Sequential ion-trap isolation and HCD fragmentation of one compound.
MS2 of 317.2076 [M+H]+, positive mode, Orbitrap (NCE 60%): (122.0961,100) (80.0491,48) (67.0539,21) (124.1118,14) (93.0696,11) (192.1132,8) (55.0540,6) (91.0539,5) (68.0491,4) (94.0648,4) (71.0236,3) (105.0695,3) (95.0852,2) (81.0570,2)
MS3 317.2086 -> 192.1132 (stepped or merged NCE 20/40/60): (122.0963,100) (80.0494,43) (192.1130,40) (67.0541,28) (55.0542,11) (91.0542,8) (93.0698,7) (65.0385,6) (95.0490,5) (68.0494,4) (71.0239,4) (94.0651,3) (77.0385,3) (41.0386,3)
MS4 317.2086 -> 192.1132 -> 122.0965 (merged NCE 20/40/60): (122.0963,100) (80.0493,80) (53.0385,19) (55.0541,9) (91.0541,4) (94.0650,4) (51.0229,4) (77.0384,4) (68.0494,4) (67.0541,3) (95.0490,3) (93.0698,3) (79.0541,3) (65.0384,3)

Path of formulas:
C16H25N6O+ -(C6H11N3)-> C10H14N3O+ -(C2H2N2O)-> C8H12N+
Molecular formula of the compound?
C16H24N6O
SMILES:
CC(C)(C)c1cn(C2CC3CCC(C2)N3Cc2nnco2)nn1
